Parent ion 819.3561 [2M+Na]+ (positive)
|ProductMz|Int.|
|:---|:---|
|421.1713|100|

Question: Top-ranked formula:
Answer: C20H25F3N2O3
Question: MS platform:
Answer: Bruker timsTOF Pro 2
Question: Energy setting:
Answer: 20/40/60 eV combined
Question: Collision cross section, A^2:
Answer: 268.8
